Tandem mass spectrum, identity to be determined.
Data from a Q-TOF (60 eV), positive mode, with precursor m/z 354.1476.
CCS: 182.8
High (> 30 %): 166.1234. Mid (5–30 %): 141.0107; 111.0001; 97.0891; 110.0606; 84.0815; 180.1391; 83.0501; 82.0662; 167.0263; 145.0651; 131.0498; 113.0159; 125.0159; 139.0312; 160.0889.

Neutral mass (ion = [M+H]+): 354.1476 - 1.0073 = 353.1403 Da.
Formula: C18H24ClNO4, +2.7 ppm, RDBE 7 (one of 64 candidates at 10 ppm).
Identify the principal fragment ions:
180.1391 C11H18NO+, loss of C7H7ClO3
166.1234 C10H16NO+, loss of C8H9ClO3
141.0107 C7H6ClO+, loss of C11H19NO3
111.0001 C6H4Cl+, loss of C12H21NO4
110.0606 C6H8NO+, loss of C12H17ClO3
97.0891 C6H11N+, loss of C12H14ClO4
84.0815 C5H10N+, loss of C13H15ClO4; tetrahydropyridinium (piperidine type)
Substructure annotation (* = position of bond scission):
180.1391 *CC(C)(C)CC(=O)N1CCC(*)CC1
166.1234 *C1CCN(C(=O)CC(*)(C)C)CC1
141.0107 *C(*)Oc1ccccc1Cl
111.0001 *c1ccccc1Cl
The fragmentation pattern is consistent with CC(C)(CC(=O)O)CC(=O)N1CCC(Oc2ccccc2Cl)CC1, formula C18H24ClNO4.
